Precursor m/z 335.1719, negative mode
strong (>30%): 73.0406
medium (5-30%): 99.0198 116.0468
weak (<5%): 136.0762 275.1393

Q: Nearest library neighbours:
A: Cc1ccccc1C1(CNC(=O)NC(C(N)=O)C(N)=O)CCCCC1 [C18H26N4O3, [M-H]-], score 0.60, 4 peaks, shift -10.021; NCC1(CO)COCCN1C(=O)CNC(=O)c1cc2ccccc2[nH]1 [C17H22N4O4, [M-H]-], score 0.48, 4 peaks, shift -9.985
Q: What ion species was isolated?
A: [M-H]-
Q: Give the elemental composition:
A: C16H24N4O4
Q: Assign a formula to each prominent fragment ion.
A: 116.0468 C3H6N3O2-; 99.0198 C3H3N2O2-; 73.0406 C2H5N2O-
Q: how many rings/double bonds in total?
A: 7
Q: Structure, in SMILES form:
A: CC(C)(C)OCc1cccc(CNC(=O)NC(C(N)=O)C(N)=O)c1
Q: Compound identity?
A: 2-{[({3-[(tert-butoxy)methyl]phenyl}methyl)carbamoyl]amino}propanediamide
Q: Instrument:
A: Bruker timsTOF Pro 2
Q: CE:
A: 40 eV
Q: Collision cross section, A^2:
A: 195.0
